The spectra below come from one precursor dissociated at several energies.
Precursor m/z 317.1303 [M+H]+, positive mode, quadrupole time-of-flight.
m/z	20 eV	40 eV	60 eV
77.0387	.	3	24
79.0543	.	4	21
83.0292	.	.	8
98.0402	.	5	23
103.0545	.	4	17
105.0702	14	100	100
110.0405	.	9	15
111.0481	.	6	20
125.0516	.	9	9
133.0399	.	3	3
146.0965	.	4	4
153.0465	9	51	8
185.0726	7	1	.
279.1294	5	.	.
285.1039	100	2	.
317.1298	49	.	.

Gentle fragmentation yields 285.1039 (C16H14FN2O2+) as the main ion, while stronger fragmentation makes 105.0702 (C8H9+) the main ion.
- Which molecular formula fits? C17H17FN2O3
- Structure, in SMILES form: COC(=O)Nc1cc(NC(=O)Cc2ccccc2C)ccc1F
- Give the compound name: methyl N-{2-fluoro-5-[2-(2-methylphenyl)acetamido]phenyl}carbamate
